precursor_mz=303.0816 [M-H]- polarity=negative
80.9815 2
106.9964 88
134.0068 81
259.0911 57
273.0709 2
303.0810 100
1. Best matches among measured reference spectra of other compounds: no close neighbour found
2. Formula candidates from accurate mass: C15H16N2O3S (+2.3 ppm), C7H12F4N6O3 (-6.0 ppm), C9H19Cl2FN4O2 (+6.5 ppm), C15H19ClF2S (+8.1 ppm), C9H16ClF3N4O2 (-8.3 ppm); 59 CHNOPSFCl formulas within 10 ppm
3. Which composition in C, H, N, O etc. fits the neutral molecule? C15H16N2O3S
4. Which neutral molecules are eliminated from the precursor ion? CO2 (carbon dioxide) to 259.0911
5. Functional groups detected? carboxylic acid; amide; benzene ring; pyrrolidine; thiazole
6. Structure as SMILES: CC1CN(C(=O)c2cccc3scnc23)CC1(C)C(=O)O
7. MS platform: Bruker timsTOF Pro 2
8. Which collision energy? 20/40/60 eV combined
